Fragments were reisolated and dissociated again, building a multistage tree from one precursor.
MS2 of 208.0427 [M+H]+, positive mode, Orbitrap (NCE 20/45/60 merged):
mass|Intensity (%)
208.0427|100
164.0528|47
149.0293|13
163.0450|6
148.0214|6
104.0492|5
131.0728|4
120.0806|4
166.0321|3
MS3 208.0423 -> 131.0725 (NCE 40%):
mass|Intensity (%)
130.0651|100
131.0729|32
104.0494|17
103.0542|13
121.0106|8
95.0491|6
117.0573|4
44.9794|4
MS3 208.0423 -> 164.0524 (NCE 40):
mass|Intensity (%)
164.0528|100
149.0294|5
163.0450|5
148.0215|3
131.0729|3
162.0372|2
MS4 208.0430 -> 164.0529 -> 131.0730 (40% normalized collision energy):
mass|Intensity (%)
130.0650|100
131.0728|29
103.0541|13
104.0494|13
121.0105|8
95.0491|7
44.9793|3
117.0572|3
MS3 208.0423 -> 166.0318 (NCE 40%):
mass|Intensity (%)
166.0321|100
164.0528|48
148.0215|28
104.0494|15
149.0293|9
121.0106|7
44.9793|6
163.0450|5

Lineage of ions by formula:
C10H10NO2S+ -(CO2)-> C9H10NS+ -(HS)-> C9H9N+
C10H10NO2S+ -(C2H2O)-> C8H8NOS+
{"formula": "C10H9NO2S", "smiles": "Cc1cc(C)c2cc(C(=O)O)sc2n1"}
